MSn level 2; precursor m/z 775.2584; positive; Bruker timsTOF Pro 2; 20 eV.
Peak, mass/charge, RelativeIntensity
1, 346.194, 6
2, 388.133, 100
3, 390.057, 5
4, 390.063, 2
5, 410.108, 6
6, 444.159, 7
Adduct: [2M+H]+
Formula: C19H21N3O4S
Rdbe: 11
